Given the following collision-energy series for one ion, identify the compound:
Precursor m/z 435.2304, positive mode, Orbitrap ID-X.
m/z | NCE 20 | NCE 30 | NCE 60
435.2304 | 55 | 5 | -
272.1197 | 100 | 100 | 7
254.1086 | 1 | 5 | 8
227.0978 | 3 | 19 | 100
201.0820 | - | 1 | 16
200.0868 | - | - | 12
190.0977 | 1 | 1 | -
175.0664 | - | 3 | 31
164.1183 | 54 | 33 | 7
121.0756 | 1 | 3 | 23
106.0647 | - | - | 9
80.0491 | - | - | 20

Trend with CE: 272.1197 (C15H15FN3O+) dominant early, 227.0978 (C14H12FN2+) dominant late.
The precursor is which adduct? [M+H]+. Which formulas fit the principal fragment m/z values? 272.1197 C15H15FN3O+, 227.0978 C14H12FN2+, 201.0820 C12H10FN2+, 200.0868 C13H11FN+, 175.0664 C10H8FN2+, 164.1183 C9H14N3+, 121.0756 C7H9N2+, 80.0491 C5H6N+. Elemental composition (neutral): C24H27FN6O. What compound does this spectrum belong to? 1-[1-(3-FLUOROPHENYL)-5-(PIPERIDIN-4-YL)-1H-PYRAZOLE-4-CARBONYL]-4-(PYRIDIN-2-YL)PIPERAZINE. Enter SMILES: O=C(c1cnn(-c2cccc(F)c2)c1C1CCNCC1)N1CCN(c2ccccn2)CC1.
